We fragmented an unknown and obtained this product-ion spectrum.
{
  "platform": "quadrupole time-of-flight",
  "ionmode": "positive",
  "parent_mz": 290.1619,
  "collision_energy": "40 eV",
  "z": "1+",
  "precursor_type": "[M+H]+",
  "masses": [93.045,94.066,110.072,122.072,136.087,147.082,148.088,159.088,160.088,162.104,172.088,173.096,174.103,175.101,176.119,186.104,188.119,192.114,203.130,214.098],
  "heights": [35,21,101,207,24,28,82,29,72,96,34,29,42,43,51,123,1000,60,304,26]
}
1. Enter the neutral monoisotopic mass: 289.1539
2. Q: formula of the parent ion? C14H20N5O2+
3. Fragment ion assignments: 192.114 C10H14N3O+; 188.119 C11H14N3+; 186.104 C11H12N3+; 162.104 C9H12N3+; 160.088 C9H10N3+; 148.088 C8H10N3+; 122.072 C6H8N3+; 110.072 C5H8N3+
4. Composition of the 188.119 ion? C11H14N3+
5. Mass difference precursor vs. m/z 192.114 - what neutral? C4H6N2O
6. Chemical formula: C14H19N5O2
7. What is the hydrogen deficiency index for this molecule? 8
8. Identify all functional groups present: alcohol, aniline nitrogen, piperidine, pyrimidine
9. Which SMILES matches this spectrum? Cc1cnc(N2CCCC(O)(Cc3nc(C)no3)C2)nc1
